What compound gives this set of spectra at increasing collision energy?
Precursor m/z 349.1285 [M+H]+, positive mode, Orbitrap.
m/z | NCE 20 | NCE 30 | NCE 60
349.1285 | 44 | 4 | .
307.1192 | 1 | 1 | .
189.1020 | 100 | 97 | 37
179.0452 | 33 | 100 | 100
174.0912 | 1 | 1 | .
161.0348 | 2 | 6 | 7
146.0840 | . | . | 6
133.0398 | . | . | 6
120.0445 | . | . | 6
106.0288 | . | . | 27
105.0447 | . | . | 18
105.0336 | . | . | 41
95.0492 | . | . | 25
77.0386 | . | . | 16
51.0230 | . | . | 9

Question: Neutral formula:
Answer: C19H16N4O3
Question: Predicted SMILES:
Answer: Cc1nc(-c2cccc(NC(=O)c3cc(-c4ccco4)[nH]n3)c2)oc1C
